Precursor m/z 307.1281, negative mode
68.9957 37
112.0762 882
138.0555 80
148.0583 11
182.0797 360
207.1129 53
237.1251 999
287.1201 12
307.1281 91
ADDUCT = [M-H]-
FORMULA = C13H19F3N2O3
SMILES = O=C(NC1C2COCC21)N1CCCC(O)(C(F)(F)F)CC1
NAME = 4-hydroxy-N-[(1R,5S,6R)-3-oxabicyclo[3.1.0]hexan-6-yl]-4-(trifluoromethyl)azepane-1-carboxamide
INSTRUMENT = Bruker timsTOF Pro 2
COLLISION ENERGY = 20 eV
CCS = 165.4
